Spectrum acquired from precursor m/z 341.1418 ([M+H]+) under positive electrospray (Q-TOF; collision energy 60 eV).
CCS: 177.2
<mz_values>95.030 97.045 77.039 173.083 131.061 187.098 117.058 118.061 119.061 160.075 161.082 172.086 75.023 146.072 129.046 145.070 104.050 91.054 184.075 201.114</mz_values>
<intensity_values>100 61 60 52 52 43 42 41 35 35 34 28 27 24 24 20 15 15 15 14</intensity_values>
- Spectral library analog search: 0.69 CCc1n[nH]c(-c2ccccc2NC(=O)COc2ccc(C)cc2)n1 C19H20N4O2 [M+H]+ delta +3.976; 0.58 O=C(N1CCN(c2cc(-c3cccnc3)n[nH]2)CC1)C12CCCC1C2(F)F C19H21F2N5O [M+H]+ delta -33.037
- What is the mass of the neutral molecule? 340.1336
- Molecular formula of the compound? C18H17FN4O2
- MS2 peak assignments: 172.086 C10H10N3+, 97.045 C6H6F+, 95.030 C6H4F+, 77.039 C6H5+, 75.023 C6H3+
- Marker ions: 77.039 = phenyl
- Tentative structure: CCn1cnnc1-c1ccccc1NC(=O)COc1ccccc1F
